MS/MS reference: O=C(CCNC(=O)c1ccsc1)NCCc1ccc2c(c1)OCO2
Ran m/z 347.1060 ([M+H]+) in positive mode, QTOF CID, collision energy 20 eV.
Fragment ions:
pic 110.9902 intensité 9 [C5H3OS+]
pic 140.0170 intensité 10 [C6H6NOS+]
pic 149.0603 intensité 23 [C9H9O2+]
pic 166.0867 intensité 21 [C9H12NO2+]
pic 182.0275 intensité 100 [C8H8NO2S+]
pic 220.0976 intensité 15 [C12H14NO3+]
pic 329.0973 intensité 2 [C17H17N2O3S+]
pic 347.1059 intensité 18 [C17H19N2O4S+]
Collision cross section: 251.3
